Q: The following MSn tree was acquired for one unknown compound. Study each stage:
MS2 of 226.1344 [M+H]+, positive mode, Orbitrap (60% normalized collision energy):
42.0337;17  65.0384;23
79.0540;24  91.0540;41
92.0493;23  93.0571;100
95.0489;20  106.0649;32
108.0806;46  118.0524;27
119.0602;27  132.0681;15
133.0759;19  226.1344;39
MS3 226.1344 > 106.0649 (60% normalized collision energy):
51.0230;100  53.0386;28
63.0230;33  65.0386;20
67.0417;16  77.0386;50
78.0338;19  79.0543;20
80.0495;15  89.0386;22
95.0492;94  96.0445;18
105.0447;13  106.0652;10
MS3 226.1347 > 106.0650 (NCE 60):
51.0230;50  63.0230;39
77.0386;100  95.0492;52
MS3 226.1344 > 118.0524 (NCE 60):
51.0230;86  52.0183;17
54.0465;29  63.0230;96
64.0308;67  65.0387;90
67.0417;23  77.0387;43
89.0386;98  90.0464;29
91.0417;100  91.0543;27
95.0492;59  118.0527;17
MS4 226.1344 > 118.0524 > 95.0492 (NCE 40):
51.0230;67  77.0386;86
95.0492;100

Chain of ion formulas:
C14H16N3+ -(C7H10N)-> C7H6N2+
formula	C14H15N3
class	Benzenoids > Benzene and substituted derivatives > Aniline and substituted anilines
smiles	Cc1cc(C2CC2)nc(Nc2ccccc2)n1
name	Cyprodinil
